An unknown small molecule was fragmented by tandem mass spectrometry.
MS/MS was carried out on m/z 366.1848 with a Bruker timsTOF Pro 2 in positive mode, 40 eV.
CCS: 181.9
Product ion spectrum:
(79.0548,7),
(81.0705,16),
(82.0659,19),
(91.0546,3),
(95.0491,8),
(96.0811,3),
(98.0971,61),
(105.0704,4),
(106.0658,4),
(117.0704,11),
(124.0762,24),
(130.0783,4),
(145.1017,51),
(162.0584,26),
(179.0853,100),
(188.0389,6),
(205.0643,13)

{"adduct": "[M+H]+", "formula": "C18H27N3O3S", "smiles": "NS(=O)(=O)CC1CCN(C(=O)NCC2CCCc3ccccc32)CC1", "name": "4-(sulfamoylmethyl)-N-[(1,2,3,4-tetrahydronaphthalen-1-yl)methyl]piperidine-1-carboxamide"}
